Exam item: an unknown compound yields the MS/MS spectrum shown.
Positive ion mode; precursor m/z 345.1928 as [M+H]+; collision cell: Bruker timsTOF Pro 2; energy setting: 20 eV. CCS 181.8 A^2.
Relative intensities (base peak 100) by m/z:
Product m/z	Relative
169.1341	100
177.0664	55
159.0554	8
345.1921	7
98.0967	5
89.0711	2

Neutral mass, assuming [M+H]+: 345.1928 - 1.0073 = 344.1855 Da.
Q: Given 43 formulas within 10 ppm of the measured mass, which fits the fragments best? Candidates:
C11H24N10OS 0.0 ppm, 95%
C18H24N4O3 +2.0 ppm, 100%
C13H25ClN8O +4.5 ppm, 95%
C12H25N8O2P +5.0 ppm, 95%
Chosen: C18H24N4O3. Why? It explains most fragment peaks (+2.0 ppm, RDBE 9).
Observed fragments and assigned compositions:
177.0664 C9H9N2O2+, loss of C9H16N2O
169.1341 C9H17N2O+, loss of C9H8N2O2
159.0554 C9H7N2O+, loss of C9H18N2O2
98.0967 C6H12N+, loss of C12H13N3O3
Cleaved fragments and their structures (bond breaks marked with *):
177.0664 *OC(=O)c1cn2ccc(C)cc2n1
169.1341 *C1CCC(NC(=O)NCC)CC1
159.0554 *C(=O)c1cn2ccc(C)cc2n1
98.0967 *NC1CCC(*)CC1
The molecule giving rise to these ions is CCNC(=O)NC1CCC(OC(=O)c2cn3ccc(C)cc3n2)CC1 (C18H24N4O3).
